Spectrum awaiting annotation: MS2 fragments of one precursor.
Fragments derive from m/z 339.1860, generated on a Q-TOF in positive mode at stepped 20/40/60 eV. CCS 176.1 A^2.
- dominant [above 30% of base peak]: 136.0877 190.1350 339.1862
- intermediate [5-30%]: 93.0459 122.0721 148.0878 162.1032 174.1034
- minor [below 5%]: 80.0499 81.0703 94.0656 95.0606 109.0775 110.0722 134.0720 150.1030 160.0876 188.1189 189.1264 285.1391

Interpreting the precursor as [M+H]+ gives M = 339.1860 - 1.0073, i.e. 338.1787 Da.
Taking C16H26N4O2S from the 34 candidates at 10 ppm (+3.2 ppm error, RDBE 6).
Explained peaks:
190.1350 C11H16N3+, loss of C5H11NO2S
174.1034 C10H12N3+, loss of C6H15NO2S
162.1032 C9H12N3+, loss of C7H15NO2S
148.0878 C8H10N3+, loss of C8H17NO2S
136.0877 C7H10N3+, loss of C9H17NO2S
122.0721 C6H8N3+, loss of C10H19NO2S
93.0459 C5H5N2+, loss of C11H22N2O2S
Bond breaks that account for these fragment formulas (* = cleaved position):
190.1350 *C1CCCN(c2nccc(C)n2)CC1
174.1034 *c1ccnc(N2CCCC(*)CC2)n1
93.0459 *c1nccc(C)n1
Formula C16H26N4O2S - structure Cc1ccnc(N2CCCC(N(C3CCC3)S(C)(=O)=O)CC2)n1.
